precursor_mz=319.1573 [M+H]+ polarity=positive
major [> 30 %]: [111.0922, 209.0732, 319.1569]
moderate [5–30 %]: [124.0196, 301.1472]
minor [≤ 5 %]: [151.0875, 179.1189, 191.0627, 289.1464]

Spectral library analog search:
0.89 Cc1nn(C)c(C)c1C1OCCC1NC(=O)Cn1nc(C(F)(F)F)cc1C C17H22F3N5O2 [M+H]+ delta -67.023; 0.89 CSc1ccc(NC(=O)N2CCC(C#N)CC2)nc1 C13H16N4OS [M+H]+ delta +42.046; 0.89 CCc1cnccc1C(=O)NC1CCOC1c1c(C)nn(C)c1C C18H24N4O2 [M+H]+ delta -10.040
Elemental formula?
C16H19FN4O2
Count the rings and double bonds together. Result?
9
Structure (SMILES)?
Cc1nn(C)c(C)c1C1OCCC1NC(=O)c1ccncc1F
Instrument:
Bruker timsTOF Pro 2
Collision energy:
20 eV
Collision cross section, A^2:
174.5
